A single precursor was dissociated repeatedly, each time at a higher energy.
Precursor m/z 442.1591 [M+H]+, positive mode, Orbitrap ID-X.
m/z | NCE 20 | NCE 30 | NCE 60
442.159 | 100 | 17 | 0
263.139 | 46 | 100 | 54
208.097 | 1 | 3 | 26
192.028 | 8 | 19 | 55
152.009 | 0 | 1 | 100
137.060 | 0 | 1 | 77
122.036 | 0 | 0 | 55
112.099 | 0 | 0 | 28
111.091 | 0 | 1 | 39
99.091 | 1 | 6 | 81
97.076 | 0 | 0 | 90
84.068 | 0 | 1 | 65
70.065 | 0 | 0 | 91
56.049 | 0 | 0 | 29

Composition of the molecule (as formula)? C23H24FN3O3S
Putative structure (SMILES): COc1ccccc1OCC(=O)N1CCN(Cc2nc(-c3ccc(F)cc3)cs2)CC1
